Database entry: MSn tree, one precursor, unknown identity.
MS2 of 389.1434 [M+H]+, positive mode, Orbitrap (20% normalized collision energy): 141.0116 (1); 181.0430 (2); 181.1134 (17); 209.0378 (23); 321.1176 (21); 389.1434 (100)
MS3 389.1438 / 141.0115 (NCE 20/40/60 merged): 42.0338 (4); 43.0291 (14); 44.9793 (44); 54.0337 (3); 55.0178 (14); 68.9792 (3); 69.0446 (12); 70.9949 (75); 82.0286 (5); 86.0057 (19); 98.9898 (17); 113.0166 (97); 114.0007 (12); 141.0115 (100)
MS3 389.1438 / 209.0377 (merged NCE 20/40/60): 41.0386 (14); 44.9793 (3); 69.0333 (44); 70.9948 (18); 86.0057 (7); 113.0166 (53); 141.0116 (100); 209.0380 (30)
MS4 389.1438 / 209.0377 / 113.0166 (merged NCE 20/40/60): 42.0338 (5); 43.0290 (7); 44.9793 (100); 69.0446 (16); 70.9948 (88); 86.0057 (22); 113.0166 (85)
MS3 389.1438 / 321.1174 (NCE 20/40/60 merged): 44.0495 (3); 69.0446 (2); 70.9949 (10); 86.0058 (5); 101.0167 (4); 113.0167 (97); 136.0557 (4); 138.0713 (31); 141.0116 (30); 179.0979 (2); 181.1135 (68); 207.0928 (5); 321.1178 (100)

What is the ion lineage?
C19H22FN4O2S+, minus C14H17FN2O gives C5H5N2OS+
C19H22FN4O2S+, minus C10H13FN2 gives C9H9N2O2S+, minus C5H4O2 gives C4H5N2S+
C19H22FN4O2S+, minus C4H4O gives C15H18FN4OS+
- Determine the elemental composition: C19H21FN4O2S
- SMILES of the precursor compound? O=C(Nc1nc(CC(=O)N2CCN(c3ccc(F)cc3)CC2)cs1)C1CC1
